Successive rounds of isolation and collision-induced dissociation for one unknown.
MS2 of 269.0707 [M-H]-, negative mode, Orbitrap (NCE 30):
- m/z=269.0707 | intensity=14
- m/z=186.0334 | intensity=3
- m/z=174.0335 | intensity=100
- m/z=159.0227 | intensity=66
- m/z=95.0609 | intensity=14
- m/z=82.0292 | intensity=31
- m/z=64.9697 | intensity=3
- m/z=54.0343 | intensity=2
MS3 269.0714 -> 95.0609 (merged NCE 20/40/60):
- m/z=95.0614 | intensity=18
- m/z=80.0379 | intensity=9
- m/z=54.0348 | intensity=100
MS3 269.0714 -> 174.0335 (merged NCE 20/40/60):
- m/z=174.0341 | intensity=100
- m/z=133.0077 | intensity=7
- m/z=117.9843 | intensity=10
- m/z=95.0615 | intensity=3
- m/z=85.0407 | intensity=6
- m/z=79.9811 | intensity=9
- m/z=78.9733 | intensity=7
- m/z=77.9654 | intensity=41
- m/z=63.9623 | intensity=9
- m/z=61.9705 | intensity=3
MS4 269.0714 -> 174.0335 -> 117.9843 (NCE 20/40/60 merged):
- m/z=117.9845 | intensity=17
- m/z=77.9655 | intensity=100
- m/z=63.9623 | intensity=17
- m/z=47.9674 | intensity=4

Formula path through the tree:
C10H13N4O3S- -(C5H6N2O3S)-> C5H7N2-
C10H13N4O3S- -(C5H5NO)-> C5H8N3O2S-
Q: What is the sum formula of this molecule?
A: C10H14N4O3S
Q: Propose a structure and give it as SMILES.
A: Cc1nn(C)cc1S(=O)(=O)NCc1ocnc1C
